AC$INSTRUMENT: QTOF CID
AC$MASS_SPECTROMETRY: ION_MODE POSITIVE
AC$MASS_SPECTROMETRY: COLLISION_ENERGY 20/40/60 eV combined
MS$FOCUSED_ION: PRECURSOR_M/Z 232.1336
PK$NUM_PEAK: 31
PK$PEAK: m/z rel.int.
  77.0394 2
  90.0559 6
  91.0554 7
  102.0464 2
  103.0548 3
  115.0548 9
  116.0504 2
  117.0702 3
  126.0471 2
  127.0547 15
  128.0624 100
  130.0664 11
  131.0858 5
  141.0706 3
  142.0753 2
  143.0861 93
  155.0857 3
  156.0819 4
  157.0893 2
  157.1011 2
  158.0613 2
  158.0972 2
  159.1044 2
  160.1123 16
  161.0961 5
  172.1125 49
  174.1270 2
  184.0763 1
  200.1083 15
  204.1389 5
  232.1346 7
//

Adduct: [M+H-CH3OH]+
Formula: C15H21NO3
Smiles: C1Cc2ccccc2C(NC(=O)C(OC)OC)C1C
Name: 2,2-dimethoxy-N-(2-methyl-1,2,3,4-tetrahydronaphthalen-1-yl)acetamide
